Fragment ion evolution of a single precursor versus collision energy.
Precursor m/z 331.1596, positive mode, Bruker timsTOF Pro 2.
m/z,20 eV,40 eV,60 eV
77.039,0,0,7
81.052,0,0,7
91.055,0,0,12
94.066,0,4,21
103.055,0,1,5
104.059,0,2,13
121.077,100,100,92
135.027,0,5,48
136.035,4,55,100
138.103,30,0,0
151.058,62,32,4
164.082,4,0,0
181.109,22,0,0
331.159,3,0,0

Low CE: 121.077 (C7H9N2+) most intense. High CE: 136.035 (C8H8S+) most intense.
1. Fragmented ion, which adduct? [M+H]+
2. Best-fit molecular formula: C17H22N4OS
3. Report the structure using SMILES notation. CSc1ccccc1C(C)NC(=O)NC1CCCc2cn[nH]c21
